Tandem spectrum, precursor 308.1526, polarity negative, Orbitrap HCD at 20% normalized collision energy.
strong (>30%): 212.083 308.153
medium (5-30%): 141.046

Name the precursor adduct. [M-H]-. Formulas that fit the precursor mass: C15H24N3O2P (-2.4 ppm), C16H24ClN3O (-3.0 ppm), C17H19N5O (+3.0 ppm), C9H20F5N5O (+3.5 ppm), C13H27NO5S (-3.6 ppm); 11 CHNOPSFCl formulas within 5 ppm. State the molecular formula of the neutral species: C17H19N5O. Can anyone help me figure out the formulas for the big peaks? 212.083 C12H10N3O-; 141.046 C9H5N2-. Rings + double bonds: 11. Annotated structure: Cc1cc(C)n(CCC(=O)NN=Cc2c[nH]c3ccccc23)n1.
